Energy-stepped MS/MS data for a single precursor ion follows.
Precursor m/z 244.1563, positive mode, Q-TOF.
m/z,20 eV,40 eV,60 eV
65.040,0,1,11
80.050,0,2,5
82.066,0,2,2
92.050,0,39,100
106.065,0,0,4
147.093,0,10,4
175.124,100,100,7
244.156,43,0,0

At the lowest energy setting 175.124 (C11H15N2+) is the base peak; at the highest, 92.050 (C6H6N+) is.
adduct: [M+H]+
fragments: 175.124 C11H15N2+; 147.093 C9H11N2+; 92.050 C6H6N+; 65.040 C5H5+
formula: C13H17N5
smiles: C1CCC(c2nc[nH]n2)N(Cc2ccncc2)C1
